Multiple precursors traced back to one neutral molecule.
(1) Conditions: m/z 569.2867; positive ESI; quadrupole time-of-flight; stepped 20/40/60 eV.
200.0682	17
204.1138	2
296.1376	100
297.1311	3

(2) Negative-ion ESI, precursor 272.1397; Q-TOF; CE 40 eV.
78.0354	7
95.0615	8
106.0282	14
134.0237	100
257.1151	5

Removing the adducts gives 273.1487 from 569.2867 as [2M+Na]+, 273.1470 from 272.1397 as [M-H]-.
formula: C15H19N3O2
fragments: from the [M-H]- precursor, 257.1151 C14H15N3O2-; 134.0237 C7H4NO2-; 106.0282 C6H4NO-; 95.0615 C5H7N2-; 78.0354 C5H4N-
smiles: COc1ccc(NC(=O)CCn2nc(C)cc2C)cc1
name: 3-(3,5-dimethyl-1H-pyrazol-1-yl)-N-(4-methoxyphenyl)propanamide
